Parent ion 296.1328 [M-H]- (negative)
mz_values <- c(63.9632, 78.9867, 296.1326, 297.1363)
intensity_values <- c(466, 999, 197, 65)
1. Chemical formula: C15H23NO3S
2. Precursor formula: C15H22NO3S-
3. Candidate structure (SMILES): CC(C)(CNC(=O)CCS(C)(=O)=O)Cc1ccccc1
4. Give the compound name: N-(2,2-dimethyl-3-phenylpropyl)-3-methanesulfonylpropanamide
5. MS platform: Bruker timsTOF Pro 2
6. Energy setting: stepped 20/40/60 eV
7. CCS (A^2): 173.0
